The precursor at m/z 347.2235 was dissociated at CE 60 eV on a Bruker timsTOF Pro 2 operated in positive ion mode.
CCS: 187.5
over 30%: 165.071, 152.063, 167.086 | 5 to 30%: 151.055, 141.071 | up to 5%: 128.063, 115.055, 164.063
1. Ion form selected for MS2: [M+H]+
2. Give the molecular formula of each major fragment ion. 167.086 C13H11+, 165.071 C13H9+
3. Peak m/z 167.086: C13H11+
4. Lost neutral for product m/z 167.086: C9H16N4
5. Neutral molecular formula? C22H26N4
6. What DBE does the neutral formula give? 12
7. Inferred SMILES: c1ccc(C(NCCc2nnc3n2CCCCC3)c2ccccc2)cc1
8. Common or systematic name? (diphenylmethyl)(2-{5H,6H,7H,8H,9H-[1,2,4]triazolo[4,3-a]azepin-3-yl}ethyl)amine
